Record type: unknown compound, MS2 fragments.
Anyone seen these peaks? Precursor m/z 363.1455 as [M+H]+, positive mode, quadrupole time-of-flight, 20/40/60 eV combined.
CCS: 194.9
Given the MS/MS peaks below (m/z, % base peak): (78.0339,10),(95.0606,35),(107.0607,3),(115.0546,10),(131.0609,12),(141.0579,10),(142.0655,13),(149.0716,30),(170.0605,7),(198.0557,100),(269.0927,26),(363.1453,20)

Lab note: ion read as [M+H]+, so M = 363.1455 - 1.0073 = 362.1382 Da.
95 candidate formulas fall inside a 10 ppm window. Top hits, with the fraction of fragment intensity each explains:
C20H18N4O3 +0.9 ppm, 100%
C10H16F2N10O3 +2.0 ppm, 100%
C17H19FN4O4 -2.2 ppm, 100%
C15H19ClN8O +3.3 ppm, 100%
Candidate C20H18N4O3 preferred (+0.9 ppm, RDBE 14); candidates such as C10H16F2N10O3 achieve the same coverage only with more heteroatom kinds.
Fragment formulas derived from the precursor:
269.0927 C15H13N2O3+, loss of C5H6N2
198.0557 C12H8NO2+, loss of C8H11N3O
170.0605 C11H8NO+, loss of C9H11N3O2
149.0716 C8H9N2O+, loss of C12H10N2O2
142.0655 C10H8N+, loss of C10H11N3O3
141.0579 C10H7N+, loss of C10H12N3O3
131.0609 C8H7N2+, loss of C12H12N2O3
95.0606 C5H7N2+, loss of C15H12N2O3
78.0339 C5H4N+, loss of C15H15N3O3
Final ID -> O=C(CCNC(=O)c1ccc(Oc2cccnc2)cc1)Nc1ccccn1 | C20H18N4O3
